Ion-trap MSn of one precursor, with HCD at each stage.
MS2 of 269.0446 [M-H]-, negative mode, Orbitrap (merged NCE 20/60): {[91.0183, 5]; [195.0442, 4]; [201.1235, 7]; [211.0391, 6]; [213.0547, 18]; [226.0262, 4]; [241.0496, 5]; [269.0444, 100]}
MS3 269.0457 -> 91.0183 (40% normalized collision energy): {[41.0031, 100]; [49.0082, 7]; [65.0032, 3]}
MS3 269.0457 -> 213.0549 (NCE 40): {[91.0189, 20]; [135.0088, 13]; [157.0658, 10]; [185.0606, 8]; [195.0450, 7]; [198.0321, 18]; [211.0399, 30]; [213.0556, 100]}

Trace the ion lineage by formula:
C15H9O5- -(C9H6O4)-> C6H3O-
C15H9O5- -(C2O2)-> C13H9O3-
Formula	C15H10O5
Name	3',4',7-Trihydroxyisoflavone
Smiles	O=c1c(-c2ccc(O)c(O)c2)coc2cc(O)ccc12
Main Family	Fabaceae
